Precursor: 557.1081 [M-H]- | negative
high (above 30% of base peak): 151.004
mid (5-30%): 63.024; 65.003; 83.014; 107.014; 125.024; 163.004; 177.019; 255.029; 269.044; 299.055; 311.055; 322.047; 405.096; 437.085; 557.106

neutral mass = 558.1162
candidate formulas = C24H20F6N4O3S (-1.2 ppm), C30H22O11 (-1.5 ppm), C25H25ClFN6O2PS (-2.9 ppm); 393 CHNOPSFCl formulas within 5 ppm
formula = C30H22O11
fragments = 405.096 C23H17O7-; 311.055 C17H11O6-; 299.055 C16H11O6-; 255.029 C14H7O5-; 177.019 C9H5O4-; 163.004 C8H3O4-; 151.004 C7H3O4-; 107.014 C6H3O2-
smiles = Oc1cc(O)cc2c1C(=O)C1(O2)c2c(cc(O)c3c2OC(c2ccc(O)cc2)C(O)C3)OC1(O)c1ccc(O)cc1
instrument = Orbitrap ID-X
collision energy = merged NCE 20/30/60
